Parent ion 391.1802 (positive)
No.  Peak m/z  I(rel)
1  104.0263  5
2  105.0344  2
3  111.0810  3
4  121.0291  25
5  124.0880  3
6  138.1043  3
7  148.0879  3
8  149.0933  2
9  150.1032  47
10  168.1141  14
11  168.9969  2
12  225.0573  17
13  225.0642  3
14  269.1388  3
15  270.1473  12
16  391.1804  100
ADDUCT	[M+H]+
CANDIDATE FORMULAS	C19H26N4O3S (+0.9 ppm), C17H23FN8S (-5.4 ppm), C15H22N10OS (+7.8 ppm); 104 CHNOPSFCl formulas within 10 ppm
FORMULA	C19H26N4O3S
SMILES	CCCCS(=O)(=O)c1ccc(C(=O)NC2CCc3nc(CC)nn3C2)cc1
INSTRUMENT	Bruker timsTOF Pro 2
COLLISION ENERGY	20/40/60 eV combined
CCS	207.8
